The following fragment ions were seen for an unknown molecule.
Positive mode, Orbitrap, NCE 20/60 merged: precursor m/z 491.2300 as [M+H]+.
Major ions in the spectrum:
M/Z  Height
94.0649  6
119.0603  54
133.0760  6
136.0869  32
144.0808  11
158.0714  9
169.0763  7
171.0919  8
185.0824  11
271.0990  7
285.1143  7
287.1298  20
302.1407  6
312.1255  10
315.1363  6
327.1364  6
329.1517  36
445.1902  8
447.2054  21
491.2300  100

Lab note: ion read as [M+H]+, so M = 491.2300 - 1.0073 = 490.2227 Da.
120 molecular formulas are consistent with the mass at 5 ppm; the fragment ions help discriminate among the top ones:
C24H31FN4O6 -0.1 ppm, 94%
C28H26N8O -0.5 ppm, 100%
C18H32F2N10S2 +1.3 ppm, 100%
Coverage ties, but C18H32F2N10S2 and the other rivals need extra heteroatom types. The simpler C28H26N8O is right (-0.5 ppm; RDBE 20).
Fragment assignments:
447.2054 C26H23N8+, loss of C2H4O
445.1902 C26H21N8+, loss of C2H6O
315.1363 C18H15N6+, loss of C10H12N2O
287.1298 C18H15N4+, loss of C10H12N4O
285.1143 C18H13N4+, loss of C10H14N4O
271.0990 C17H11N4+, loss of C11H16N4O
185.0824 C10H9N4+, loss of C18H18N4O
144.0808 C10H10N+, loss of C18H17N7O
94.0649 C6H8N+, loss of C22H19N7O
Substructures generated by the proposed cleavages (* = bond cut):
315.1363 *c1cccc(-c2ccnc(Nc3ccc(-n4cnc(*)n4)cc3)n2)c1
94.0649 *c1ccc(C)nc1
In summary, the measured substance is C1CN(c2cccc(-c3ccnc(Nc4ccc(-n5cnc(-c6ccc(C)nc6)n5)cc4)n3)c2)CCO1, of composition C28H26N8O.
